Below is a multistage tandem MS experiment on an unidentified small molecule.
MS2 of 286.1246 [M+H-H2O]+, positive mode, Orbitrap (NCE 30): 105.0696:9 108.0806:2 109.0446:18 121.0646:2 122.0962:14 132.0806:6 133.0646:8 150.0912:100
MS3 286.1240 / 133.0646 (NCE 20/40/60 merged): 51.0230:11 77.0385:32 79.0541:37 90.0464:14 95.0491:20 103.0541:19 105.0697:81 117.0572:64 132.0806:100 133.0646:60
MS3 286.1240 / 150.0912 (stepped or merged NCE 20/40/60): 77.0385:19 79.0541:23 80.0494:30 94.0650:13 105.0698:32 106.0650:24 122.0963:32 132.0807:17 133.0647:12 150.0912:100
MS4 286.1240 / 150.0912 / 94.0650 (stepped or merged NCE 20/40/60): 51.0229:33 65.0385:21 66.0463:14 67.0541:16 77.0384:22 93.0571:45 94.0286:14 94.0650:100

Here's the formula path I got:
C17H17FNO2+, minus C8H8FNO gives C9H9O+
C17H17FNO2+, minus C8H5FO gives C9H12NO+, minus C3H4O gives C6H8N+
Q: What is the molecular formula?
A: C17H18FNO3
Q: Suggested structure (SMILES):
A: O=C(Cc1ccc(F)cc1)NCC(O)(c1ccco1)C1CC1
